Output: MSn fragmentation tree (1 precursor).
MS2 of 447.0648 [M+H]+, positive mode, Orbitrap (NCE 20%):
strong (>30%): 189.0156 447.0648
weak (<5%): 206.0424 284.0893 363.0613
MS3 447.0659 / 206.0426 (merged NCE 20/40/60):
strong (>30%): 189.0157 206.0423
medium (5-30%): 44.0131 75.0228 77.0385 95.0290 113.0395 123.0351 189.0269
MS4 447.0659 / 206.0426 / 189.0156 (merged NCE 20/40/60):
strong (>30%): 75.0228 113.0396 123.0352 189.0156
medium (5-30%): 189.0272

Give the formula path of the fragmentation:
C18H18F3N2O4S2+, minus C10H11NO2S2 gives C8H7F3NO2+, minus H3N gives C8H4F3O2+
- Give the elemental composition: C18H17F3N2O4S2
- SMILES: C1C2CC(CC2NS(=O)(=O)c2cccs2)N1C(=O)c1ccc(OC(F)(F)F)cc1
